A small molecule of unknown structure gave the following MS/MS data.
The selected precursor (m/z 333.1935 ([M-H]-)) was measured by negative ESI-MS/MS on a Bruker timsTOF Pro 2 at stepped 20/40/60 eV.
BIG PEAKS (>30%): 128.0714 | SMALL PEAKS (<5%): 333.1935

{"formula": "C17H26N4O3", "groups": "carboxylic acid, urea, pyrrolidine, pyrazole", "smiles": "Cn1cc(NC(=O)N2CCC(C)(C(=O)O)C2)c(C2CCCCC2)n1"}
